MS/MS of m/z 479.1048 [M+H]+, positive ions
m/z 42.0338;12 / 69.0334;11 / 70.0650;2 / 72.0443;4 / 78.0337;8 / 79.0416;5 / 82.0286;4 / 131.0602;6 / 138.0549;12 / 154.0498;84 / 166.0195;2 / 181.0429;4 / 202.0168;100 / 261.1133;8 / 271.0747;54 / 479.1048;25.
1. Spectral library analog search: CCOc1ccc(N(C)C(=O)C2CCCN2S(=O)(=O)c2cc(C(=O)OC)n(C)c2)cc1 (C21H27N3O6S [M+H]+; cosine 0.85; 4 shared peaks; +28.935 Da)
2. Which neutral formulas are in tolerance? C15H23ClN8O4S2 (+0.6 ppm), C20H22N4O6S2 (-1.2 ppm), C25H28Cl2OS2 (+3.5 ppm), C13H19F5N8O2S2 (-3.6 ppm); 232 CHNOPSFCl formulas within 5 ppm
3. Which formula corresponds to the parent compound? C20H22N4O6S2
4. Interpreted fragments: 271.0747 C11H15N2O4S+; 202.0168 C7H8NO4S+; 138.0549 C7H8NO2+; 69.0334 C4H5O+; 42.0338 C2H4N+
5. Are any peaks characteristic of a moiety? 70.0650 = pyrrolinium (proline/pyrrolidine immonium)
6. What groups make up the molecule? ester, amide, methoxy, sulfonamide, benzene ring, pyrrolidine, thiazole
7. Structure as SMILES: COC(=O)c1cc(S(=O)(=O)N2CCCC2C(=O)Nc2nc3ccc(OC)cc3s2)cn1C
8. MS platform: Orbitrap ID-X, MSn scans merged into one pseudo-MS2
9. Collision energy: merged NCE 20/30/40/60
